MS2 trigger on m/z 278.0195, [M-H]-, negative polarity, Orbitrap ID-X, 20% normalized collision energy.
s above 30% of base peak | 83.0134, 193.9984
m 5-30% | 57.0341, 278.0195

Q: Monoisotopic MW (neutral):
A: 279.0274
Q: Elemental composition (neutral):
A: C11H9ClF3NO2
Q: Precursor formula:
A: C11H8ClF3NO2-
Q: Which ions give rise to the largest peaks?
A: 193.9984 C7H4ClF3N-; 83.0134 C4H3O2-; 57.0341 C3H5O-
Q: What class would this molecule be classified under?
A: Benzene and substituted derivatives / Trifluoromethylbenzenes
Q: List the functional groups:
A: amide, ketone, benzene ring, trifluoromethyl, aryl chloride
Q: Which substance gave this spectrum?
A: Fasentin
Q: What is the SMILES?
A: CC(=O)CC(=O)Nc1ccc(Cl)c(C(F)(F)F)c1
